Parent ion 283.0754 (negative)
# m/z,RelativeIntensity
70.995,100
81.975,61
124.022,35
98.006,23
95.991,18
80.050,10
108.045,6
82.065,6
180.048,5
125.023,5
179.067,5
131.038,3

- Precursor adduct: [M-H]-
- Formula: C12H16N2O4S
- Which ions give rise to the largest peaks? 98.006 C4H4NS-, 95.991 C4H2NS-, 81.975 C3NS-
- Functional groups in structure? carboxylic acid; amide; methoxy; pyrrolidine; thiazole
- Suggested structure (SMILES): COCC1(C(=O)O)CCCN1C(=O)c1scnc1C
- MS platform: Bruker timsTOF Pro 2
- Which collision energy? 60 eV
- CCS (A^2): 170.7
